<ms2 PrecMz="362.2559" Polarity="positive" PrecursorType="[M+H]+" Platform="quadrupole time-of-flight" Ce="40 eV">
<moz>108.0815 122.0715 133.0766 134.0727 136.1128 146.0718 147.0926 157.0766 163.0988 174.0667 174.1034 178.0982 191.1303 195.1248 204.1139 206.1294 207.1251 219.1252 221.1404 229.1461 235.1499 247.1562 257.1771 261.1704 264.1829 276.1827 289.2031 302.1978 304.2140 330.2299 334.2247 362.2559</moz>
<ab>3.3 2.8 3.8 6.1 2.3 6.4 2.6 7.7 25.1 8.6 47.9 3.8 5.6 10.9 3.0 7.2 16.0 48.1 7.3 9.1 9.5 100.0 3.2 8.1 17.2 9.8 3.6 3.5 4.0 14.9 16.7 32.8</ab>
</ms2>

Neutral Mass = 361.2478
Formula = C19H31N5O2
Rdbe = 7
Smiles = Cc1nc(C(=O)N(C)C)nc(N2CCC(NCC3CC(OC)C3)C2)c1C
